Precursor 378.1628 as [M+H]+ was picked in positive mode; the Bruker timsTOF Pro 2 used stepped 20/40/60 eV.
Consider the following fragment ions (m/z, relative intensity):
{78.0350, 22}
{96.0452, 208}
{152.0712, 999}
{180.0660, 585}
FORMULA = C19H21F2N3O3
SMILES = CC(O)(Cn1ccccc1=O)C(=O)N1CCN(c2c(F)cccc2F)CC1
